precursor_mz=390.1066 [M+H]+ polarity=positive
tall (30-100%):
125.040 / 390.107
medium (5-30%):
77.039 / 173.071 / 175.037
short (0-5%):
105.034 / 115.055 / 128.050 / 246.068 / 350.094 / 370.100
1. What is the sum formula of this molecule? C19H14F3N3O3
2. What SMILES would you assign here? O=C(NCc1ccc(OC(F)F)c(F)c1)c1ccc(=O)n(-c2ccccc2)n1
3. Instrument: Bruker timsTOF Pro 2
4. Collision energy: stepped 20/40/60 eV
5. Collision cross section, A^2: 194.4
